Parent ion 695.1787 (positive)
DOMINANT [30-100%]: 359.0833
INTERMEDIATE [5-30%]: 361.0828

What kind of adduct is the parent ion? [2M+Na]+. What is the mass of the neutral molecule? 336.0944. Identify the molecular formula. C16H17FN2O3S. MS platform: Bruker timsTOF Pro 2. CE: 20/40/60 eV combined. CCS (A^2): 258.2.
